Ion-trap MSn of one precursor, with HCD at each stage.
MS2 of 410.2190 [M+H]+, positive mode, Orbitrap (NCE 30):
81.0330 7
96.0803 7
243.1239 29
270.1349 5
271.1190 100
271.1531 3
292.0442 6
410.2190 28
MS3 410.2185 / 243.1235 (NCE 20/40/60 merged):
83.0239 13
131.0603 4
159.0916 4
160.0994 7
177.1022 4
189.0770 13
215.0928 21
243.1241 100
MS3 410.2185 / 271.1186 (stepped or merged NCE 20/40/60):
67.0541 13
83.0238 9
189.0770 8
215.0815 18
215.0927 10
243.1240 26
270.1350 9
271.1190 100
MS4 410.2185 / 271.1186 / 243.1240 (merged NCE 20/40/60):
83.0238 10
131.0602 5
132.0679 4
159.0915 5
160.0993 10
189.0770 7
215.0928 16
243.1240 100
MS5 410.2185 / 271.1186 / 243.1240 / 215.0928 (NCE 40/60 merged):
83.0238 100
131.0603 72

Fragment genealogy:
C22H28N5O3+, minus C9H13NO2 gives C13H15N4O+
C22H28N5O3+, minus C8H13NO gives C14H15N4O2+, minus CO gives C13H15N4O+, minus C2H4 gives C11H11N4O+
1. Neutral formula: C22H27N5O3
2. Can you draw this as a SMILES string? Cc1noc(-c2ccc(N3CCCC(C(=O)NC(C)CCc4ccco4)C3)nc2)n1
